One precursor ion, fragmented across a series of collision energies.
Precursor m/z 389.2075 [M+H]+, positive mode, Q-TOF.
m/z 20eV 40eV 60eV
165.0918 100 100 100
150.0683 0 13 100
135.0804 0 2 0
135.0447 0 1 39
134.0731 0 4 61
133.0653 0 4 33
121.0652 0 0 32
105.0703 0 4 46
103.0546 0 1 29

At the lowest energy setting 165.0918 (C10H13O2+) is the base peak; at the highest, 150.0683 (C9H10O2+) is.
Q: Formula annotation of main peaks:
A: 165.0918 C10H13O2+; 150.0683 C9H10O2+; 135.0447 C8H7O2+; 134.0731 C9H10O+; 133.0653 C9H9O+; 121.0652 C8H9O+; 105.0703 C8H9+; 103.0546 C8H7+
Q: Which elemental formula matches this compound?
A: C21H28N2O5
Q: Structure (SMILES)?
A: COc1ccc(C(C)NC(=O)NC(C)c2ccc(OC)c(OC)c2)cc1OC
Q: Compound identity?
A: 1,3-bis[1-(3,4-dimethoxyphenyl)ethyl]urea
